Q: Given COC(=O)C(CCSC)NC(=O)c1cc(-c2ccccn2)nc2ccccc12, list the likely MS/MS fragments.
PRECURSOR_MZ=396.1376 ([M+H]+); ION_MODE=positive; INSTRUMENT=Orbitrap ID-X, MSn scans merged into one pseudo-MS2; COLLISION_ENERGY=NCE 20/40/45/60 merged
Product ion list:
ABUNDANT, above 30% of base peak	205.0760
LESS ABUNDANT, 5-30%	78.0338 96.0444 178.0652 206.0838 233.0707 288.1130 396.1376
